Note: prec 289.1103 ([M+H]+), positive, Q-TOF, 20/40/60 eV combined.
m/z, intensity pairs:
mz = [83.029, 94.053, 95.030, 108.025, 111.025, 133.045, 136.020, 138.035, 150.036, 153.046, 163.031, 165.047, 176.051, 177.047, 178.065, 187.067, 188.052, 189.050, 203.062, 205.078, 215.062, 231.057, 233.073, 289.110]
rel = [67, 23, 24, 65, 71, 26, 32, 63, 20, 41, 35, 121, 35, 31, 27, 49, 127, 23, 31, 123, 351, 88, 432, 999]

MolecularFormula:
C14H13FN4O2
What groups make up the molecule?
aniline nitrogen, benzene ring, pyrrolidine, aryl fluoride
Inferred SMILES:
Cc1noc(C2CCN(c3nc4cc(F)ccc4o3)C2)n1
